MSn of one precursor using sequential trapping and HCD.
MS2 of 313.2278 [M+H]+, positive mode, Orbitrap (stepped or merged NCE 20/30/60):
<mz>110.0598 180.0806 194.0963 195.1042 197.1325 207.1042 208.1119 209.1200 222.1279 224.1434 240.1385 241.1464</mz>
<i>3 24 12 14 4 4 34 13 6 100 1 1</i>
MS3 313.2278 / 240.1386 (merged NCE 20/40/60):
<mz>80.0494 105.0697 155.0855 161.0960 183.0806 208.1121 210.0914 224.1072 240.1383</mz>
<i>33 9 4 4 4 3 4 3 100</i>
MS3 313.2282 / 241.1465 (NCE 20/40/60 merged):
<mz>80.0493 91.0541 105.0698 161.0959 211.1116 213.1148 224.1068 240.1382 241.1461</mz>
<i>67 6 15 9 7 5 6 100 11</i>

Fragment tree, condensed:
C20H29N2O+, minus C4H11N gives C16H18NO+
C20H29N2O+, minus C4H10N gives C16H19NO+
Q: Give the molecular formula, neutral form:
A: C20H28N2O
Q: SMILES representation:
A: CCc1cccc(CC)c1C(OCCN(C)C)c1ccncc1
